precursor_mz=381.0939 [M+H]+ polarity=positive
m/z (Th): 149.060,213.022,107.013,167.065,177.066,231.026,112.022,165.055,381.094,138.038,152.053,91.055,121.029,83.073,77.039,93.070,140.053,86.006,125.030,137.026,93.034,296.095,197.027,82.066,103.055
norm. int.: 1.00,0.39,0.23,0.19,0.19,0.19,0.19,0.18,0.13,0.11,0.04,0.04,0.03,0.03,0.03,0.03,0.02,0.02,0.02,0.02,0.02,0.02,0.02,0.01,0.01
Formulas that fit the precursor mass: C17H20N2O4S2 (+0.5 ppm), C20H17ClN4S (+1.0 ppm), C15H17FN6OS2 (-6.1 ppm), C19H16ClF3N2O (-9.7 ppm); 172 CHNOPSFCl formulas within 10 ppm
Which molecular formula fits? C17H20N2O4S2
Report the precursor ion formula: C17H21N2O4S2+
MS2 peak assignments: 213.022 C9H9O4S+; 167.065 C8H11N2S+; 152.053 C8H10NS+; 149.060 C9H9O2+; 138.038 C7H8NS+; 112.022 C5H6NS+; 107.013 C6H3O2+; 91.055 C7H7+
Lost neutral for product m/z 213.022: C8H12N2S
Functional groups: sulfonamide; benzene ring; piperidine; thiazole
Suggested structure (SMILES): O=S(=O)(c1ccc2c(c1)OCCCO2)N1CCCC(c2nccs2)C1
Instrument: Bruker timsTOF Pro 2
Which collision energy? 40 eV
Collision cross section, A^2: 186.7
